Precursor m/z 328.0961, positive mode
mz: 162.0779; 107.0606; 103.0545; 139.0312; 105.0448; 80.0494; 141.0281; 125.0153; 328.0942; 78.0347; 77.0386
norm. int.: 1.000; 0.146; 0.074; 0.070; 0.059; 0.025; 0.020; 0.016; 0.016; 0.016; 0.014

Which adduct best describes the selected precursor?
[M+H]+
Exact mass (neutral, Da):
327.0887
Elemental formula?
C16H14ClN5O
Which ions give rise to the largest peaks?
162.0779 C7H8N5+, 139.0312 C8H8Cl+, 103.0545 C8H7+
Best-matching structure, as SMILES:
c1(CCC(=O)Nc2nnc(-c3ccccn3)[nH]2)ccccc1Cl
Instrument:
Bruker timsTOF Pro 2
Which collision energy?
stepped 20/40/60 eV
CCS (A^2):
166.7
